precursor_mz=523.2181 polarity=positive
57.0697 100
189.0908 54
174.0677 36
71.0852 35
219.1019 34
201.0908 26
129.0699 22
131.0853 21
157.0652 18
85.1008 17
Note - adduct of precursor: [M+H]+. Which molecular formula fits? C26H34O11. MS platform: Orbitrap ID-X. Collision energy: NCE 60.
